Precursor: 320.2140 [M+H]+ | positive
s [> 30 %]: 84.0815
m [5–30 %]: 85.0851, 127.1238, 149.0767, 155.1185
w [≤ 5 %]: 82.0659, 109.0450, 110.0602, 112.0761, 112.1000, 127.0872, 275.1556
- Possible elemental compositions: C18H26FN3O (+2.3 ppm), C17H31ClFNO (-3.4 ppm), C13H29N5O2S (+7.9 ppm); 13 CHNOPSFCl formulas within 10 ppm
- MolecularFormula: C18H26FN3O
- Are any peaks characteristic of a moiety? 109.0450 = fluorobenzyl, 84.0815 = tetrahydropyridinium (piperidine type)
- Hydrogen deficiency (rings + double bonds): 7
- Functional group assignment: tertiary amine; urea; benzene ring; piperidine; aryl fluoride
- Canonical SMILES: CN(C)C1CCCN(C(=O)NC2CC(c3cccc(F)c3)C2)C1
- Instrument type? Bruker timsTOF Pro 2
- Which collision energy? 40 eV
- CCS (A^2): 184.9
